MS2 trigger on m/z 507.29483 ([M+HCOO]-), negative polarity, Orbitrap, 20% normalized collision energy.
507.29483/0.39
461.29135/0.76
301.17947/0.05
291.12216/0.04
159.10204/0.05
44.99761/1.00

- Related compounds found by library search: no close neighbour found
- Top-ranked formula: C27H42O6
- Mass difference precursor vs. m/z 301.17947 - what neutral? C9H18O5
- What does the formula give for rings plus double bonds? 7
- Name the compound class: Lipids and lipid-like molecules / Steroids and steroid derivatives
- Does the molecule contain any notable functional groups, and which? ketone; alcohol; steroid-type tetracycle
- Title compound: Podecdysone B
- 2D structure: CC(C)(O)CCC(O)C(C)(O)C1CC=C2C3=C(CCC21C)C1(C)CC(O)C(O)CC1C(=O)C3
- Literature-reported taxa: Niedenzuella multiglandulosa
